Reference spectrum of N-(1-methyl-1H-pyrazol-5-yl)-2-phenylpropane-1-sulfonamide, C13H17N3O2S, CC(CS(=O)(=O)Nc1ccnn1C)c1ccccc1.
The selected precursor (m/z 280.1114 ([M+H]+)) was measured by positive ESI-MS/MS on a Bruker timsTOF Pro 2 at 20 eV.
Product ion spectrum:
STRONG (over 30%): 280.1120, 216.1499, 119.0857, 98.0714, 91.0542 | WEAK (up to 5%): 144.0234, 97.0634
Collision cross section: 160.6
